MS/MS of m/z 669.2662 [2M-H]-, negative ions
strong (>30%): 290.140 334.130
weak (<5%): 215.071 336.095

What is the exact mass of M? 335.1369. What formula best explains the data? C17H21NO6. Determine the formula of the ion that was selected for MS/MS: C34H41N2O12-. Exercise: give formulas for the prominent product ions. 334.130 C17H20NO6-; 290.140 C16H20NO4-. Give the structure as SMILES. COCCN1C(=O)CCC(C(=O)O)C1c1cccc2c1OCCO2. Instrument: Bruker timsTOF Pro 2. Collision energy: 40 eV. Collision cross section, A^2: 249.5.
